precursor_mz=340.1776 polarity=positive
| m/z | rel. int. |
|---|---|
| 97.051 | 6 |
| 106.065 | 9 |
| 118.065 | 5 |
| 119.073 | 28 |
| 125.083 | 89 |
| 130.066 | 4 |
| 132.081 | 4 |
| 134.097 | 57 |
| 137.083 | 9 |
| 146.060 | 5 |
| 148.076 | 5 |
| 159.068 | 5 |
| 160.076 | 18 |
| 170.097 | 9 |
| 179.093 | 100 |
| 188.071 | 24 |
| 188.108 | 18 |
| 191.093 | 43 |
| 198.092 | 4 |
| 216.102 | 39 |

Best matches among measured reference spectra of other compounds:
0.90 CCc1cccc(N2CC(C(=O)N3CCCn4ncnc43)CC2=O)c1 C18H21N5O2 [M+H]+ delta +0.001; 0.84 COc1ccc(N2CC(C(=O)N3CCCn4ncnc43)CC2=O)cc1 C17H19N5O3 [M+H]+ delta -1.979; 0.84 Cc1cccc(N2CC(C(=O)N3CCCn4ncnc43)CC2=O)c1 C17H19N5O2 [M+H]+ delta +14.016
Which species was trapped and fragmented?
[M+H]+
Chemical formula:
C18H21N5O2
Precursor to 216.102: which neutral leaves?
C5H8N4
Tentative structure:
CCc1ccccc1N1CC(C(=O)N2CCCn3ncnc32)CC1=O
Which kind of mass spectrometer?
Bruker timsTOF Pro 2
Collision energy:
40 eV
Collision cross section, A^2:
182.5
